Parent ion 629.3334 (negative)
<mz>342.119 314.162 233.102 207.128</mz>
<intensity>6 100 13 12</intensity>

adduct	[2M-H]-
formula	C16H21N5O2
fragments	314.162 C16H20N5O2-
smiles	Cc1c[nH]cc1C(=O)NCC1CCC(c2nc(C3CC3)n[nH]2)O1
instrument	Bruker timsTOF Pro 2
collision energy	40 eV
ccs	244.5
